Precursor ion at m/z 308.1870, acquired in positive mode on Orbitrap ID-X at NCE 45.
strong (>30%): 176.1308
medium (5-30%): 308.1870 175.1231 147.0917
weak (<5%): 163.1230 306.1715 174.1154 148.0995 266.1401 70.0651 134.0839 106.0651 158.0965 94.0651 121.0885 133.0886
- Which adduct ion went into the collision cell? [M+H]+
- Exact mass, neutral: 307.1797
- Assign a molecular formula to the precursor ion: C18H22N5+
- Assign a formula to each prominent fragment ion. 176.1308 C11H16N2+, 175.1231 C11H15N2+, 174.1154 C11H14N2+, 163.1230 C10H15N2+, 148.0995 C9H12N2+, 147.0917 C9H11N2+
- Formula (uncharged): C18H21N5
- What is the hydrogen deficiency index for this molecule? 11
- Present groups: aniline nitrogen; nitrile; pyridine; pyrrolidine
- Deduced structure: Cc1cc(CNc2ccc(C)c(C#N)n2)cc(N2CCCC2)n1
